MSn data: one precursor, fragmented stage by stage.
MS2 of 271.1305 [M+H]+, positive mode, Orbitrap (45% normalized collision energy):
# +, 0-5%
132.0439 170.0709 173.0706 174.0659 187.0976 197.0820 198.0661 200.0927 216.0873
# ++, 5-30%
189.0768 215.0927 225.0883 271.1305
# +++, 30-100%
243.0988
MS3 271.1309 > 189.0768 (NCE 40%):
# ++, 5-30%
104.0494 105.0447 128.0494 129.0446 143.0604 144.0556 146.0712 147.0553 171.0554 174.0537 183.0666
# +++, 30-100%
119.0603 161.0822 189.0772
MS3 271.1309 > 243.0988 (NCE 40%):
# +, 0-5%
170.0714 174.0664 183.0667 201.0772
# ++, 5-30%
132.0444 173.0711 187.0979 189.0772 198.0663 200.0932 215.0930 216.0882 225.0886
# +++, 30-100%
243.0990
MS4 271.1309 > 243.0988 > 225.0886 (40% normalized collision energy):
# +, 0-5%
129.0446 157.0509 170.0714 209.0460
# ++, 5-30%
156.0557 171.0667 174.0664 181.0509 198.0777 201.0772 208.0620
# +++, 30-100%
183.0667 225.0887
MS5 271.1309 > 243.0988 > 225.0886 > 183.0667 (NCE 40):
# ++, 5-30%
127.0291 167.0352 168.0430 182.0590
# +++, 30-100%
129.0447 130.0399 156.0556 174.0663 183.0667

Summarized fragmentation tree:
C13H15N6O+ -(C4H6N2)-> C9H9N4O+
C13H15N6O+ -(C2H4)-> C11H11N6O+ -(H2O)-> C11H9N6+ -(CH2N2)-> C10H7N4+
Empirical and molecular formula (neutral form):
C13H14N6O
Annotation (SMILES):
c12nc(N)nc(C)c1cc(-c1ccn[nH]1)c(=O)n2CC
Annotated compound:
voxtalisib
